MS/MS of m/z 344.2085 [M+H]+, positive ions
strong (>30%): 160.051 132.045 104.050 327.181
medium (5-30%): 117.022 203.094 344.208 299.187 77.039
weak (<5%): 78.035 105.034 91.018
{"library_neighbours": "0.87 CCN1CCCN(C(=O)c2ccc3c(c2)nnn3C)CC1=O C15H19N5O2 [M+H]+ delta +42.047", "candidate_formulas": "C18H25N5O2 (+1.2 ppm), C15H26FN5O3 (-2.2 ppm), C15H31F2NO3S (+5.7 ppm); 28 CHNOPSFCl formulas within 10 ppm", "formula": "C18H25N5O2", "fragments": "327.181 C18H23N4O2+, 299.187 C17H23N4O+, 203.094 C10H11N4O+, 160.051 C8H6N3O+, 77.039 C6H5+", "neutral_losses": "H3N (ammonia) to 327.181; CH3NO (formamide (or NH3 + CO)) to 299.187", "groups": "amide, benzene ring", "smiles": "Cn1nnc2cc(C(=O)N(CCC3CCCCC3)CC(N)=O)ccc21", "instrument": "Bruker timsTOF Pro 2", "collision_energy": "stepped 20/40/60 eV", "ccs": "191.5"}
